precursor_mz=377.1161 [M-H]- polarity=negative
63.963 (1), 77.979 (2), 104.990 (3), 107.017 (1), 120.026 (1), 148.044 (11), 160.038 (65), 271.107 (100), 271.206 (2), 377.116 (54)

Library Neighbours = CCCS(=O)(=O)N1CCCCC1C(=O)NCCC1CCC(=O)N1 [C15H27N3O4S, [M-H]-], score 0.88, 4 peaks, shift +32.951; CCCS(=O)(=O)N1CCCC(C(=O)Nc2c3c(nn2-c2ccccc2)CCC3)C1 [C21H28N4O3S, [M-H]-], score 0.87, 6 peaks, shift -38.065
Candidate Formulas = C10H17F2N10O2P (-2.1 ppm), C16H21F3N2O3S (+2.3 ppm), C11H24F2N4O4S2 (+7.1 ppm); 135 CHNOPSFCl formulas within 10 ppm
Formula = C16H21F3N2O3S
Fragments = 271.107 C13H14F3N2O-; 160.038 C7H5F3N-; 148.044 C5H10NO2S-
Rdbe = 6
Smiles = CCCS(=O)(=O)N1CCCC(C(=O)Nc2cccc(C(F)(F)F)c2)C1
Name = 1-(propane-1-sulfonyl)-N-[3-(trifluoromethyl)phenyl]piperidine-3-carboxamide
Instrument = Bruker timsTOF Pro 2
Collision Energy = 20/40/60 eV combined
Ccs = 178.9
